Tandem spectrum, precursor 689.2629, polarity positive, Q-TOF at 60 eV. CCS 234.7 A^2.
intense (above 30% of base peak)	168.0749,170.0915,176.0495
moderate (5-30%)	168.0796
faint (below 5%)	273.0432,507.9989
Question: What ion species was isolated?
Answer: [2M+H]+
Question: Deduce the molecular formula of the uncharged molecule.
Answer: C17H17FN4O3
Question: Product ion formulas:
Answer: 170.0915 C7H12N3O2+; 168.0749 C7H10N3O2+
Question: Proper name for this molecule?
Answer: 6-fluoro-4-methyl-2-[2-(5-methyl-1,3,4-oxadiazol-2-yl)morpholine-4-carbonyl]-1H-indole
Question: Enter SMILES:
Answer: Cc1nnc(C2CN(C(=O)c3cc4c(C)cc(F)cc4[nH]3)CCO2)o1
